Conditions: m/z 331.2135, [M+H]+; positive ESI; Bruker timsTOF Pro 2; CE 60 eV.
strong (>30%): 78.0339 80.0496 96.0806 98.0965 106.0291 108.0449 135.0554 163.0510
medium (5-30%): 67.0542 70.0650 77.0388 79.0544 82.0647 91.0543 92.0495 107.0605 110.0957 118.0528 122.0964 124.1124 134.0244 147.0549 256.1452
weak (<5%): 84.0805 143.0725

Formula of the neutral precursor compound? C18H26N4O2. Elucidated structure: O=C(c1ccc(C(=O)NC)nc1)N1CCCC1C1CCCN1CC.
